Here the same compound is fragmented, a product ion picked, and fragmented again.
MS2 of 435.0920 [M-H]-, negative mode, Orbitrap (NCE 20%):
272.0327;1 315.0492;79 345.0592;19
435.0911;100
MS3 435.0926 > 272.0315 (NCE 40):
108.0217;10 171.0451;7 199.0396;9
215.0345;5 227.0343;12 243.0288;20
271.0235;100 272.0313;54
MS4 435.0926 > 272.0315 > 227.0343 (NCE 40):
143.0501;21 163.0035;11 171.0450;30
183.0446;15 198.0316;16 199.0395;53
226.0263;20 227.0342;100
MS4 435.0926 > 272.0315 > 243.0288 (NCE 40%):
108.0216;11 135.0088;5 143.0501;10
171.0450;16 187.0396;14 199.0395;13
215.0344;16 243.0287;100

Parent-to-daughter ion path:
C20H19O11- -(C6H11O5)-> C14H8O6- -(CHO2)-> C13H7O4-
C20H19O11- -(C6H11O5)-> C14H8O6- -(CHO)-> C13H7O5-
Suggest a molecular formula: C20H20O11. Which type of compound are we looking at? 1-benzopyrans. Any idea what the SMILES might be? c1(O)cc2oc3c(OC)c(O)ccc3c(=O)c2c(O)c1C1OC(CO)C(O)C(O)C1O. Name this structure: Irisxanthone.
